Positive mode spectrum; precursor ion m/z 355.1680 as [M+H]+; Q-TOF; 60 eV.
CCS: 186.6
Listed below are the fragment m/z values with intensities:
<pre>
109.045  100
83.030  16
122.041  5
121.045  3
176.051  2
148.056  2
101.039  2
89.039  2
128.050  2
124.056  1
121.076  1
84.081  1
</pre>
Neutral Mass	354.1604
Precursor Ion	C18H20FN6O+
Fragments	109.045 C7H6F+
Diagnostic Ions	109.045 = fluorobenzyl
Formula	C18H19FN6O
Rdbe	12
Groups	amide; benzene ring; pyrrolidine; imidazole; aryl fluoride
Name	1-[(3-fluorophenyl)methyl]-4-{2-[(1H-imidazol-1-yl)methyl]pyrrolidine-1-carbonyl}-1H-1,2,3-triazole
Smiles	O=C(c1cn(Cc2cccc(F)c2)nn1)N1CCCC1Cn1ccnc1
